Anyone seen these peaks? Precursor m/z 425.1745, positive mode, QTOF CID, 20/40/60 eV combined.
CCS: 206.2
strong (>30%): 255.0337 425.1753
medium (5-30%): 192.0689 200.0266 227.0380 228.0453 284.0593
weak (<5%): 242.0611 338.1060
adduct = [M+H]+
neutral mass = 424.1666
formula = C23H25ClN4O2
rdbe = 13
groups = amide; benzene ring; piperidine; imidazole; aryl chloride
smiles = CCCC(=O)NC1CCN(C(=O)c2ccc3ncn(-c4ccc(Cl)cc4)c3c2)CC1
